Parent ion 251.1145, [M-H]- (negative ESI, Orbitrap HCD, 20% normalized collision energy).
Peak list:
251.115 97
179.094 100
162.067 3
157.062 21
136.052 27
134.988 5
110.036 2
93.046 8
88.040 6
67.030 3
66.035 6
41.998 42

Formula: C11H16N4O3
Smiles: COCC(=O)N1CCN(C(=O)c2ccn[nH]2)CC1
